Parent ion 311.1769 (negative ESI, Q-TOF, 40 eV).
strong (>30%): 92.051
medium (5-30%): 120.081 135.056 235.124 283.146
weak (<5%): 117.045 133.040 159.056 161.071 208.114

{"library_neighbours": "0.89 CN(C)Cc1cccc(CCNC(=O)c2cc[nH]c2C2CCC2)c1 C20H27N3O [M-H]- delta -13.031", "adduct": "[M-H]-", "formula": "C19H24N2O2", "fragments": "283.146 C17H19N2O2-, 235.124 C16H15N2-, 135.056 C7H7N2O-, 120.081 C8H10N-, 117.045 C7H5N2-, 92.051 C6H6N-", "neutral_losses": "C2H4 (ethylene) to 283.146", "smiles": "Cc1cccc(CC(CO)NC(=O)c2cc[nH]c2C2CCC2)c1"}
